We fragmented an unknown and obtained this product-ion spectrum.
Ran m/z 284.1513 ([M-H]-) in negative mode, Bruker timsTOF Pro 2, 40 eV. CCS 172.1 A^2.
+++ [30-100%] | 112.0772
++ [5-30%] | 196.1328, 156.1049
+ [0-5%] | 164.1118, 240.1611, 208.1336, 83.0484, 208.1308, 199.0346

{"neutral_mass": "285.1576", "precursor_ion": "C14H22NO5-", "fragments": "156.1049 C8H14NO2-, 112.0772 C6H10NO-", "formula": "C14H23NO5", "rdbe": "4", "groups": "carboxylic acid; amide; methoxy; pyrrolidine", "smiles": "COC1(C(=O)O)CCN(C(=O)C2C(C)OC(C)C2C)C1"}
